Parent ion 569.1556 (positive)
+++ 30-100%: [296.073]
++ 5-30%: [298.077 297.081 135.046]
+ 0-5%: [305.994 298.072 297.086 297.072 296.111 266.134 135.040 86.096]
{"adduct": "[2M+Na]+", "formula": "C12H16FNO3S", "smiles": "c1(C)cc(S(=O)(=O)N(CCO)C2CC2)ccc1F", "instrument": "Bruker timsTOF Pro 2", "collision_energy": "20/40/60 eV combined", "ccs": "230.4"}
